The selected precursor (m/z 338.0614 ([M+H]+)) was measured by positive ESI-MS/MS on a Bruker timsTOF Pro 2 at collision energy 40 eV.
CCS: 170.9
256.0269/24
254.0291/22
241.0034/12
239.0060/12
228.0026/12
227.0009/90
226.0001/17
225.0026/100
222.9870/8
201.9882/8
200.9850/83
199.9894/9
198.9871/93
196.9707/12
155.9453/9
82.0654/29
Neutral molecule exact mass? 337.0538. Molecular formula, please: C13H16BrN5O. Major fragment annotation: 254.0291 C10H13BrN3+, 226.0001 C8H9BrN3+, 225.0026 C9H10BrN2+, 198.9871 C7H8BrN2+, 82.0654 C5H8N+. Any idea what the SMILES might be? Cc1noc(CN2CCN(c3ccc(Br)cn3)CC2)n1.
